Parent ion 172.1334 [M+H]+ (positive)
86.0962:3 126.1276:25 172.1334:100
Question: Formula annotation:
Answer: C9H17NO2
Question: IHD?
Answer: 2
Question: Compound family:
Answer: Organic acids and derivatives / Carboxylic acids and derivatives
Question: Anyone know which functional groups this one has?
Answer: carboxylic acid, tertiary amine, piperidine
Question: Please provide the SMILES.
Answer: C1CCCCN1C(C)(C)C(=O)O
Question: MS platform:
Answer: Orbitrap ID-X
Question: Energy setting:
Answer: NCE 20
